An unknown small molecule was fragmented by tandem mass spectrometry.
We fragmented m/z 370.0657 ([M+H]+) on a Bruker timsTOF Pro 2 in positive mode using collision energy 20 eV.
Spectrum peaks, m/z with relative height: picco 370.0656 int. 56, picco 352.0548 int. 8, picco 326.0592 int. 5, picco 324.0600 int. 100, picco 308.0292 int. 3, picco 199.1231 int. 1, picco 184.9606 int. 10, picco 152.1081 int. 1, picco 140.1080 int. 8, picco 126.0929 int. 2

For [M+H]+ the neutral molecule weighs 370.0657 - 1.0073 = 369.0584.
Elemental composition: C16H20BrNO4, +2.3 ppm, RDBE 7.
So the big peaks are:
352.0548 C16H19BrNO3+, loss of water (H2O)
324.0600 C15H19BrNO2+, loss of formic acid (or H2O + CO) (CH2O2)
308.0292 C14H15BrNO2+, loss of C2H6O2
184.9606 C7H6BrO+, loss of C9H15NO3
140.1080 C8H14NO+, loss of C8H7BrO3
Substructure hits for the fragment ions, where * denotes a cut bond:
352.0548 *C(=O)CCC1CCCN(C(=O)COc2ccc(Br)cc2)C1
324.0600 *CCC1CCCN(C(=O)COc2ccc(Br)cc2)C1
308.0292 *CC1CCCN(C(=O)COc2ccc(Br)cc2)C1
184.9606 *COc1ccc(Br)cc1
Result: 3-{1-[2-(4-bromophenoxy)acetyl]piperidin-3-yl}propanoic acid | C16H20BrNO4 | O=C(O)CCC1CCCN(C(=O)COc2ccc(Br)cc2)C1
